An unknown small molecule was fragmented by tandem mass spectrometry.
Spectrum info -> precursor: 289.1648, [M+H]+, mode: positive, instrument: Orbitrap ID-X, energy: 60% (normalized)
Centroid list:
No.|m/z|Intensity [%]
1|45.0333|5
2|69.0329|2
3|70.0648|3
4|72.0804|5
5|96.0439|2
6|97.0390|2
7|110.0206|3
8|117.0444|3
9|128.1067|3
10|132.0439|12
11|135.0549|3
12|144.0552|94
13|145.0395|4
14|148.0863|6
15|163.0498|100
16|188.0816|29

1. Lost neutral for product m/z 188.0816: C5H11NO
2. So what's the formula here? C15H20N4O2
3. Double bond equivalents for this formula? 8
4. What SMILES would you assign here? CC1COCCN1CCNC(=O)c1cn2ccccc2n1
